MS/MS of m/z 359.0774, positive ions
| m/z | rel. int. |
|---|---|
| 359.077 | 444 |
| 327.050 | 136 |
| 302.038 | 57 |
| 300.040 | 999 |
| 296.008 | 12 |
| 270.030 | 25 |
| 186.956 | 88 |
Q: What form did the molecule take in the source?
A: [M+H]+
Q: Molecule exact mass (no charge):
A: 358.0692
Q: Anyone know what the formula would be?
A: C15H20BrFN2O2
Q: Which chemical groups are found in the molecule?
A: amide, methoxy, tertiary amine, benzene ring, pyrrolidine, aryl fluoride, aryl bromide
Q: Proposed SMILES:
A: CNC(=O)C1(COC)CCCN1Cc1ccc(F)c(Br)c1
Q: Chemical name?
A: 1-[(3-bromo-4-fluorophenyl)methyl]-2-(methoxymethyl)-N-methylpyrrolidine-2-carboxamide
Q: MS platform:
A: Bruker timsTOF Pro 2
Q: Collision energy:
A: 20 eV
Q: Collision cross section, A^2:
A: 174.7
